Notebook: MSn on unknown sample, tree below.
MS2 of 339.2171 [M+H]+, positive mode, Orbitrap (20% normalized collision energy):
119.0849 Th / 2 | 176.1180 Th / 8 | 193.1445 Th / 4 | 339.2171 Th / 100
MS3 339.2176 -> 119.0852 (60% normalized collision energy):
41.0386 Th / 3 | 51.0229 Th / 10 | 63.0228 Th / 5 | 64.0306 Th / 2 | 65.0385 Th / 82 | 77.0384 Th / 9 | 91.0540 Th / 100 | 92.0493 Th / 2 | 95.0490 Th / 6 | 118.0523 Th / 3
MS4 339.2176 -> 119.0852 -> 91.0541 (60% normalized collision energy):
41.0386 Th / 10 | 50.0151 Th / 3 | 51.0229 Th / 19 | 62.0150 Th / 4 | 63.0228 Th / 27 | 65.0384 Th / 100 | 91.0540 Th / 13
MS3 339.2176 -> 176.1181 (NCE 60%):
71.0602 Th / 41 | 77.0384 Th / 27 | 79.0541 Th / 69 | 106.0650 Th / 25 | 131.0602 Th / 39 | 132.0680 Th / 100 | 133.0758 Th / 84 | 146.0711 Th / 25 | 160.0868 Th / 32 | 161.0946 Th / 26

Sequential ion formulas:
C20H27N4O+ -(C11H16N4O)-> C9H11+ -(C2H4)-> C7H7+
C20H27N4O+ -(C10H13NO)-> C10H14N3+
formula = C20H26N4O
smiles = CCC(C(=O)NC1CCc2nc(N(C)C)ncc2C1)c1ccccc1
